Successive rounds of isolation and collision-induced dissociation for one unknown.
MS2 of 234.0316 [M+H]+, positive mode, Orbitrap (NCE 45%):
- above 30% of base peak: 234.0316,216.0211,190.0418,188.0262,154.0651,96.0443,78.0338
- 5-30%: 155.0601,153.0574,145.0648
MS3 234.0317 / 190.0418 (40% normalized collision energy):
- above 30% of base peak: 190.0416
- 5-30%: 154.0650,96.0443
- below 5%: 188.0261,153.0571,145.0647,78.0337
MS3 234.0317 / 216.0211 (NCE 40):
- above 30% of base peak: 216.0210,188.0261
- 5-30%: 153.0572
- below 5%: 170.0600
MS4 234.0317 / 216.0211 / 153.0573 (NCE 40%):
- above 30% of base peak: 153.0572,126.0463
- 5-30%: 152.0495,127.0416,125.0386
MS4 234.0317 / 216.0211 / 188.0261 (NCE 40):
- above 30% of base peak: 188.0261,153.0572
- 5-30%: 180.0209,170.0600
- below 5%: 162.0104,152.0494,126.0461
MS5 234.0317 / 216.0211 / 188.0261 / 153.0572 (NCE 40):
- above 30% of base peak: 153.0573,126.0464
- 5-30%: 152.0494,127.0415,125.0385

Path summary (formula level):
C12H9ClNO2+, minus CO2 gives C11H9ClN+
C12H9ClNO2+, minus H2O gives C12H7ClNO+, minus CClO gives C11H7N+
C12H9ClNO2+, minus H2O gives C12H7ClNO+, minus CO gives C11H7ClN+, minus Cl gives C11H7N+
Formula	C12H8ClNO2
Smiles	c1(C(=O)O)cc(-c2ccccn2)ccc1Cl
